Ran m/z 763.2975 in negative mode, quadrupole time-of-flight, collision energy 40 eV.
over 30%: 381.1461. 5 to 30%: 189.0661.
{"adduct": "[2M-H]-", "formula": "C21H22N2O5", "precursor_ion": "C42H43N4O10-", "fragments": "381.1461 C21H21N2O5-, 189.0661 C10H9N2O2-", "smiles": "COc1cccc(C(C)(CC(=O)O)NC(=O)CN2Cc3ccccc3C2=O)c1"}
